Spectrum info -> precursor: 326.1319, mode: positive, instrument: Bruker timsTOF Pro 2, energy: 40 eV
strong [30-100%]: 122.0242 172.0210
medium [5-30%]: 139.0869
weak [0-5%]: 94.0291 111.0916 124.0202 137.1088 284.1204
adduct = [M+H]+
candidate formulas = C16H21FNO3P (+1.0 ppm), C15H17F2N3O3 (+2.5 ppm), C12H24ClN3O3S (+5.9 ppm), C11H24N3O4PS (+6.5 ppm); 46 CHNOPSFCl formulas within 10 ppm
formula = C15H17F2N3O3
smiles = CC(=O)N1CC2CN(C(=O)c3ccc(OC(F)F)nc3)CC2C1
